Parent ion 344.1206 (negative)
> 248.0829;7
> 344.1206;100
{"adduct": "[M-H]-", "formula": "C21H16FN3O", "fragments": "248.0829 C15H10N3O-", "smiles": "Cc1cc(-c2nc3ccccc3[nH]2)ccc1NC(=O)c1ccccc1F", "name": "N-[4-(1H-benzimidazol-2-yl)-2-methylphenyl]-2-fluorobenzamide", "instrument": "Orbitrap ID-X", "collision_energy": "NCE 20%"}
